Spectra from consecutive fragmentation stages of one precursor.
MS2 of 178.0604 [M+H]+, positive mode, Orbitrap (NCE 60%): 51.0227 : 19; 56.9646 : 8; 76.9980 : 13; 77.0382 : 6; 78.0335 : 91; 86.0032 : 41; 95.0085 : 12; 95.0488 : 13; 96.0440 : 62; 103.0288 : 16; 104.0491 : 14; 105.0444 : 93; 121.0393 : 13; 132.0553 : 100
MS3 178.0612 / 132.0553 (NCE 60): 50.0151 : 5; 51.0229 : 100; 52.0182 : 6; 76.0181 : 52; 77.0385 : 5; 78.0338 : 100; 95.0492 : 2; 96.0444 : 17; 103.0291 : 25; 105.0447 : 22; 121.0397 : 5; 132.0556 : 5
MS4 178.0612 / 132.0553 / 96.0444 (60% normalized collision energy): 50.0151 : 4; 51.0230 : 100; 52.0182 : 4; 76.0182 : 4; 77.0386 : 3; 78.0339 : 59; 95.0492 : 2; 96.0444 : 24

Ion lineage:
C8H8N3O2+, minus CH2O2 gives C7H6N3+
Question: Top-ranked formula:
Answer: C8H7N3O2
Question: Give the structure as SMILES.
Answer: O=C(O)Cn1ncc2cccnc21
